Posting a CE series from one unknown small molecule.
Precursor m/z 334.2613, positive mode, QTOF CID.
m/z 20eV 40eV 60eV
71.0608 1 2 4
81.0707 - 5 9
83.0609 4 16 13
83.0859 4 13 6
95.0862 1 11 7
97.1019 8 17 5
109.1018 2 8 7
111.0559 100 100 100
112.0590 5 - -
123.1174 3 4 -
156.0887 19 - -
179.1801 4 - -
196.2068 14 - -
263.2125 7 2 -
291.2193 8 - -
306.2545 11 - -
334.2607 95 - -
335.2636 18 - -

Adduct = [M+H]+
Fragments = 196.2068 C13H26N+, 156.0887 C5H10N5O+, 97.1019 C7H13+, 95.0862 C7H11+, 83.0859 C6H11+
Formula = C18H31N5O
Name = 1-(2-aminoethyl)-N-({[1,1'-bi(cyclohexane)]-1-yl}methyl)-1H-1,2,3-triazole-4-carboxamide
Smiles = NCCn1cc(C(=O)NCC2(C3CCCCC3)CCCCC2)nn1
